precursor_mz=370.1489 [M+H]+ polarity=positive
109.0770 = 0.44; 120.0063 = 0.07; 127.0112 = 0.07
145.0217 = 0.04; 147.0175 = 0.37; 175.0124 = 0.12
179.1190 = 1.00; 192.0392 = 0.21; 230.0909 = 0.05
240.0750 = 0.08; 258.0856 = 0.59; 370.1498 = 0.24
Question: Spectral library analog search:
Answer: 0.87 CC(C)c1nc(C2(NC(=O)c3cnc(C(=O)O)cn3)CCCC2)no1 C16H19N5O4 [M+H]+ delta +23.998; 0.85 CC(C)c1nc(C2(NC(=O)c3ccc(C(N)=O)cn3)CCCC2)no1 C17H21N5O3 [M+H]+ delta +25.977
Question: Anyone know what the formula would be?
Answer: C16H18F3N5O2
Question: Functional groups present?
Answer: amide, trifluoromethyl
Question: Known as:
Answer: N-{1-[5-(propan-2-yl)-1,2,4-oxadiazol-3-yl]cyclopentyl}-6-(trifluoromethyl)pyrazine-2-carboxamide
Question: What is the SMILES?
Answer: CC(C)c1nc(C2(NC(=O)c3cncc(C(F)(F)F)n3)CCCC2)no1
Question: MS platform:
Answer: Bruker timsTOF Pro 2
Question: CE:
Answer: stepped 20/40/60 eV
Question: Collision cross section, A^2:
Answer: 183.1
